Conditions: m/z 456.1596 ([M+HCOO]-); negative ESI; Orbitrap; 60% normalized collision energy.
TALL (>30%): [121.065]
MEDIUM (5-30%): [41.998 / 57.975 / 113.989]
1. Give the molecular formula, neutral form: C22H25N3O3S
2. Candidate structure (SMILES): Cc1cc(C)c(NC(=O)CSc2nnc(COc3c(C)cccc3C)o2)c(C)c1
